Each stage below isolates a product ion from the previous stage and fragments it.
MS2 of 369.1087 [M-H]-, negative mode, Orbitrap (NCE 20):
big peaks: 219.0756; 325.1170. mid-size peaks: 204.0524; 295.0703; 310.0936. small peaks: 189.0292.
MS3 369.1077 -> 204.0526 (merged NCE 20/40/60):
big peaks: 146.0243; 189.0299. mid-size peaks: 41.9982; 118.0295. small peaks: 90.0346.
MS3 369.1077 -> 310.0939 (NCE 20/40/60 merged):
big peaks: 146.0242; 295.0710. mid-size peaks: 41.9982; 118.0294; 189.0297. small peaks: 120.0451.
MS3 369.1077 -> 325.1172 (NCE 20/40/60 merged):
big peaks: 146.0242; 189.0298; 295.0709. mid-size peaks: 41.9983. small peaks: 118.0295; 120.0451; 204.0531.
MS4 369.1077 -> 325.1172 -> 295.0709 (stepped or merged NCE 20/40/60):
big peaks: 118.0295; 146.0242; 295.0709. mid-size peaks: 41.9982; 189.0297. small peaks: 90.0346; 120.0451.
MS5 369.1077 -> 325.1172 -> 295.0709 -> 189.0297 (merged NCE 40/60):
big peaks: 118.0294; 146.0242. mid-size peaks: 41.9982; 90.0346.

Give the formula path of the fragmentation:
C19H17N2O6- -(C2H3O2)-> C17H14N2O4-
C19H17N2O6- -(CO2)-> C18H17N2O4- -(C2H6)-> C16H11N2O4-
Question: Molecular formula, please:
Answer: C19H18N2O6
Question: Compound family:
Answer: Carboxylic acids and derivatives
Question: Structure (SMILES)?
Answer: COc1ccc(OC)c2[nH]c(C(=O)NC(C(=O)O)c3ccc(O)cc3)cc12
